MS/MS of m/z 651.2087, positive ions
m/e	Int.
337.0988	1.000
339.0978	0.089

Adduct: [2M+Na]+
MolecularFormula: C17H18N2O2S
PRECURSOR_FORMULA: C34H36N4NaO4S2+
Instrument: Bruker timsTOF Pro 2
Which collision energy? 20/40/60 eV combined
Collision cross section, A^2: 246.2
